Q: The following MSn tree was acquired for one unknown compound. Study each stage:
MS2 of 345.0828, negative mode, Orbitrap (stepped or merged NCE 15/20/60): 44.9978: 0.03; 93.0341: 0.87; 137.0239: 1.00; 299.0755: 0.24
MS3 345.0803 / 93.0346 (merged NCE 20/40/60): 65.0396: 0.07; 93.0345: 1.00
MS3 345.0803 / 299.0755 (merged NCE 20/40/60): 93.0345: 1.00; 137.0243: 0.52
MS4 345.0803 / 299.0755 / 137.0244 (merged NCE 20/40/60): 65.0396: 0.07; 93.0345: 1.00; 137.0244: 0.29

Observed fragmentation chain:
C14H17O10-, minus C8H12O9 gives C6H5O-
C14H17O10-, minus CH2O2 gives C13H15O8-, minus C6H10O5 gives C7H5O3-
1. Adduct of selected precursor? [M+HCOO]-
2. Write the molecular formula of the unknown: C13H16O8
3. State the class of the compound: Organic oxygen compounds > Organooxygen compounds > Carbohydrates and carbohydrate conjugates
4. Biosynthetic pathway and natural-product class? Shikimates and Phenylpropanoids > Phenolic acids (C6-C1) > Simple phenolic acids
5. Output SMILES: O=C(O)c1ccc(OC2OC(CO)C(O)C(O)C2O)cc1
6. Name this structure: 4-(beta-D-glucosyloxy)benzoic acid
7. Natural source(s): Pinus densiflora, Picea abies, Lithospermum erythrorhizon, among others
